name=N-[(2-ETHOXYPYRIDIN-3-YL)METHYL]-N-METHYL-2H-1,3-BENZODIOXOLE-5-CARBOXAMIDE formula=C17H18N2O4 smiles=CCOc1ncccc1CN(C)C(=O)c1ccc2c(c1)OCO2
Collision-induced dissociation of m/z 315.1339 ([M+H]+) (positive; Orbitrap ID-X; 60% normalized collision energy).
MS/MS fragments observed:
58.0284 4 C2H4NO+
65.0382 5 C5H5+
80.0491 36 C5H6N+
92.0491 3 C6H6N+
96.0439 4 C5H6NO+
108.0439 100 C6H6NO+
110.0596 27 C6H8NO+
121.0280 7 C7H5O2+
123.0437 3 C7H7O2+
136.0753 14 C8H10NO+
139.0387 3
149.0229 59 C8H5O3+
